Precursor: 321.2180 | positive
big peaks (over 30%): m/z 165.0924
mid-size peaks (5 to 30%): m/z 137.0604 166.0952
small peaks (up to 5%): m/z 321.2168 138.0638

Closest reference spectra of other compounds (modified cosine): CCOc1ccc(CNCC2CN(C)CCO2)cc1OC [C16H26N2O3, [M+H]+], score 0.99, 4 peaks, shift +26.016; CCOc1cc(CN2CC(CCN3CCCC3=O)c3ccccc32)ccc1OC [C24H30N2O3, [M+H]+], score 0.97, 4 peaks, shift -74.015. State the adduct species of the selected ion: [M+H]+. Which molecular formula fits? C18H28N2O3. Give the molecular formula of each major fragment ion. 165.0924 C10H13O2+, 137.0604 C8H9O2+. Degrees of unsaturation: 6. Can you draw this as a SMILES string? CCOc1ccc(CNCC2CN(C3CC3)CCO2)cc1OC. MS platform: Bruker timsTOF Pro 2. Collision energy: 20 eV. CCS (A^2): 182.9.
